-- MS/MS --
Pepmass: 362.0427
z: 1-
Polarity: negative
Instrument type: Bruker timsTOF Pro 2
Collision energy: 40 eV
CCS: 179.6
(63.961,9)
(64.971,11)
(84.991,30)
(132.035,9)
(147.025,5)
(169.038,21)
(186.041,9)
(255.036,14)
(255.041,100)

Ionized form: [M-H]-
What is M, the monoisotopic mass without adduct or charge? 363.0501
Formula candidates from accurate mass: C10H17Cl2F2N5OS (+0.2 ppm), C13H12F3N3O4S (-0.2 ppm), C14H11ClFN7S (+8.4 ppm); 135 CHNOPSFCl formulas within 10 ppm
Which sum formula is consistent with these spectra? C13H12F3N3O4S
Fragment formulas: 84.991 CF3O-; 64.971 HO2S-; 63.961 O2S-
Which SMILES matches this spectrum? O=S1(=O)C(c2nc(-c3ccc(OC(F)(F)F)cc3)no2)CCN1C
